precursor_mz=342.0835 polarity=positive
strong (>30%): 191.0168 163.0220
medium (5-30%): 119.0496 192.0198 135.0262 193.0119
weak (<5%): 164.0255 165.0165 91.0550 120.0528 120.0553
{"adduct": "[M+H]+", "candidate_formulas": "C12H20FNO5S2 (-1.4 ppm), C15H19NO4S2 (+2.0 ppm), C18H16ClN3S (+2.6 ppm), C11H15F3N3O4P (+2.9 ppm); 89 CHNOPSFCl formulas within 10 ppm", "formula": "C15H19NO4S2", "groups": "amide; sulfone; furan; thiophene", "smiles": "Cc1ccc(-c2ccc(C(=O)NCC(C)(C)S(C)(=O)=O)s2)o1", "instrument": "Bruker timsTOF Pro 2", "collision_energy": "40 eV", "ccs": "179.0"}
